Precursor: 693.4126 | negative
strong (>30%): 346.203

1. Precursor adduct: [2M-H]-
2. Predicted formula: C20H29NO4
3. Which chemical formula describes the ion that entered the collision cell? C40H57N2O8-
4. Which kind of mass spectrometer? Bruker timsTOF Pro 2
5. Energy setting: stepped 20/40/60 eV
6. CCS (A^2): 263.1
